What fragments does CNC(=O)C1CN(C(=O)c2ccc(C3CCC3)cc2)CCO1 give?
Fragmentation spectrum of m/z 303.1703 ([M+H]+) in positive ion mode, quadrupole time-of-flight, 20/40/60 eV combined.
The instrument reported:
strong (>30%): 103.0553 [C8H7+] 131.0497 [C9H7O+] 159.0813 [C11H11O+]
medium (5-30%): 77.0398 [C6H5+] 303.1709 [C17H23N2O3+]
